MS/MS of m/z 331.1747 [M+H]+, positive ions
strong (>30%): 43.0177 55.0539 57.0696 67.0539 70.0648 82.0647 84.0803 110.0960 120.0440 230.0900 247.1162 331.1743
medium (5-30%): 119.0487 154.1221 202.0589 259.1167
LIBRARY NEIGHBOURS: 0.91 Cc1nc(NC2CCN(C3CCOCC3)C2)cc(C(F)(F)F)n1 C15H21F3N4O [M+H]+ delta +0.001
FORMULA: C17H22N4O3
FRAGMENTS: 120.0440 C7H6NO+; 110.0960 C7H12N+; 82.0647 C5H8N+; 70.0648 C4H8N+; 67.0539 C5H7+
DIAGNOSTIC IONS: 70.0648 = pyrrolinium (proline/pyrrolidine immonium), 57.0696 = butyl cation
GROUPS: amide; pyrrolidine
SMILES: Cc1ccc(OCC2CCN(C(=O)Cc3c(C)noc3C)C2)nn1
INSTRUMENT: Orbitrap ID-X
COLLISION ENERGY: NCE 45
